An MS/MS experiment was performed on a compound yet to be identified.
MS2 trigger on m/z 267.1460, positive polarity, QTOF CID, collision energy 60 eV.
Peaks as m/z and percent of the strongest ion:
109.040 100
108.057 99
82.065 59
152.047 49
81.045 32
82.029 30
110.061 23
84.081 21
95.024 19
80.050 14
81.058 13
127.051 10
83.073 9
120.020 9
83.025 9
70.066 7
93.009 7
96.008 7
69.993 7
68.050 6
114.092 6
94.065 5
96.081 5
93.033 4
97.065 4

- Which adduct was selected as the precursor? [M+H]+
- What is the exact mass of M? 266.1379
- Precursor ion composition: C12H19N4O3+
- Label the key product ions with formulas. 109.040 C5H5N2O+, 108.057 C5H6N3+, 82.065 C5H8N+
- m/z 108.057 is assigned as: C5H6N3+
- Proposed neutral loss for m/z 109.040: C7H14N2O2
- Which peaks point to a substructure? 84.081 = tetrahydropyridinium (piperidine type)
- State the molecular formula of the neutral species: C12H18N4O3
- What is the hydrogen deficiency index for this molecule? 6
- Functional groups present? methoxy; urea; piperidine; pyrimidine
- Structure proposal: COc1nccc(NC(=O)N2CCCC(OC)C2)n1
- Best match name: 3-methoxy-N-(2-methoxypyrimidin-4-yl)piperidine-1-carboxamide
